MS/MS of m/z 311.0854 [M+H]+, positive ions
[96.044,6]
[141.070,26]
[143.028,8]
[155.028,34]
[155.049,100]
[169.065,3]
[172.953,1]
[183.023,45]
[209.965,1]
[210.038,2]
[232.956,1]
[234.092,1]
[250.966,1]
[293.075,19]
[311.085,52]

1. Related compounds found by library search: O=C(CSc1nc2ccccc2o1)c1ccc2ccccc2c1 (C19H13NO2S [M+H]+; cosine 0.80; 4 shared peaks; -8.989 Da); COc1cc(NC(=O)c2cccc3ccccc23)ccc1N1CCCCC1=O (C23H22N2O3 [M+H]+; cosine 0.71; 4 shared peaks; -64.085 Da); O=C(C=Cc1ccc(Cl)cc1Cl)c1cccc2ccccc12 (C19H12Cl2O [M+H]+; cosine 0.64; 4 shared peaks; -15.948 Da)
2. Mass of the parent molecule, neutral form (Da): 310.0776
3. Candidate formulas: C11H19ClF4OS (0.0 ppm), C25H10 (-0.4 ppm), C17H14N2O2S (+1.7 ppm), C10H18ClF3O5 (-4.4 ppm); 35 CHNOPSFCl formulas within 5 ppm
4. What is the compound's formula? C17H14N2O2S
5. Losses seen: H2O (water) to 293.075
6. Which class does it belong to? Naphthalenes
7. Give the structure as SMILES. Cc1cc(=O)nc(SCC(=O)c2cccc3ccccc23)[nH]1
8. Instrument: Orbitrap ID-X
9. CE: NCE 20
